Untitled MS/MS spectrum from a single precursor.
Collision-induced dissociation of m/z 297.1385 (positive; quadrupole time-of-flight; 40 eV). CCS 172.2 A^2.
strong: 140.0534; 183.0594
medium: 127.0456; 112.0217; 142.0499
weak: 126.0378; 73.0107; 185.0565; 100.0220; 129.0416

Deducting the [M+H]+ adduct from the precursor gives 297.1385 - 1.0073 = 296.1312 Da.
10 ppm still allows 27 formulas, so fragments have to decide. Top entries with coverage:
C13H20N4O2S +1.8 ppm, 95%
C10H21FN4O3S -2.1 ppm, 77%
C8H21ClN8S +4.7 ppm, 73%
Formula C13H20N4O2S matches the most product ion signal (+1.8 ppm, 6 rings plus double bonds).
Identify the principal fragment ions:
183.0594 C8H11N2OS+, loss of C5H10N2O
140.0534 C7H10NS+, loss of C6H11N3O2
127.0456 C6H9NS+, loss of C7H12N3O2
126.0378 C6H8NS+, loss of C7H13N3O2
112.0217 C5H6NS+, loss of C8H15N3O2
Record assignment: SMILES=CCN1CN(C(=O)NCC(C)c2nc(C)cs2)CC1=O; formula=C13H20N4O2S
